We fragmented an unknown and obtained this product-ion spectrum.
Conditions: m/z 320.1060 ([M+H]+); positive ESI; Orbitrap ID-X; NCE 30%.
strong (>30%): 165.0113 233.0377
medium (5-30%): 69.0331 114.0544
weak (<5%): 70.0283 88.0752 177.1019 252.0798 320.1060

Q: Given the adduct [M+H]+, what is the neutral mass? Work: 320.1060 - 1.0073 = 319.0987 Da.
Accurate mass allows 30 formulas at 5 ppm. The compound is C15H17N3O3S (-1.1 ppm, 9 rings plus double bonds).
Main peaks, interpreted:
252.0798 C11H14N3O2S+, loss of C4H4O
233.0377 C11H9N2O2S+, loss of morpholine (C4H9NO)
165.0113 C7H5N2OS+, loss of C8H13NO2
114.0544 C5H8NO2+, loss of C10H10N2OS
69.0331 C4H5O+, loss of C11H13N3O2S
Formula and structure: C15H17N3O3S; Cc1c(C(=O)N2CCOCC2)sc(NC(=O)C2CC2)c1C#N
